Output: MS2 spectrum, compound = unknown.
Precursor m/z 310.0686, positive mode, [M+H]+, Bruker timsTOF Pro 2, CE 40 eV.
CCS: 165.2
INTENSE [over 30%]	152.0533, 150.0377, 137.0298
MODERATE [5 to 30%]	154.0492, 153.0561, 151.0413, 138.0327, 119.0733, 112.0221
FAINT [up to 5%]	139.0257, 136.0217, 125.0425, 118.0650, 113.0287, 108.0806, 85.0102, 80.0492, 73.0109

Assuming [M+H]+, subtracting the adduct gives 310.0686 - 1.0073 = 309.0613 Da for the neutral.
Of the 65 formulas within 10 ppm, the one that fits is C13H15N3O2S2 (+2.4 ppm, RDBE 8).
Assigned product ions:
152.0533 C8H10NS+, loss of C5H6N2O2S
150.0377 C8H8NS+, loss of C5H8N2O2S
137.0298 C7H7NS+, loss of C6H9N2O2S
112.0221 C5H6NS+, loss of C8H10N2O2S
Explained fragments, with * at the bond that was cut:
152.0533 *C(c1ncc(C)s1)C1CC1
150.0377 *C(c1ncc(C)s1)C1CC1
137.0298 *c1cnc(C(*)C2CC2)s1
112.0221 *C(*)c1ncc(C)s1
Match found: C13H15N3O2S2 / Cc1cnc(C(NS(=O)(=O)c2cccnc2)C2CC2)s1
